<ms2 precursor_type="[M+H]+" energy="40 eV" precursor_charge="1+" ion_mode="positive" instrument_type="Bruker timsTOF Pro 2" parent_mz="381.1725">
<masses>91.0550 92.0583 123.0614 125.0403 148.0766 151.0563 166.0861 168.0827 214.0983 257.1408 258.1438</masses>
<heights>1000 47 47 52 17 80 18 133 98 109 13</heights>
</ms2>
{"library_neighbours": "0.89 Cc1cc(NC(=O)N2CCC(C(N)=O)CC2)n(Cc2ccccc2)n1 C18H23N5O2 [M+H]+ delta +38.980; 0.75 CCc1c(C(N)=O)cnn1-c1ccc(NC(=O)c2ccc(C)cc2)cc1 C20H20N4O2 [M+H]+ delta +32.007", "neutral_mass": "380.1649", "candidate_formulas": "C23H25ClN2O (-0.8 ppm), C21H21FN4O2 (+1.0 ppm), C9H24F3N8O3P (-2.3 ppm); 96 CHNOPSFCl formulas within 10 ppm", "formula": "C21H21FN4O2", "rdbe": "13", "name": "N-(1-benzyl-5-methyl-1H-pyrazol-3-yl)-7-fluoro-2,3,4,5-tetrahydro-1,4-benzoxazepine-4-carboxamide", "smiles": "Cc1cc(NC(=O)N2CCOc3ccc(F)cc3C2)nn1Cc1ccccc1"}
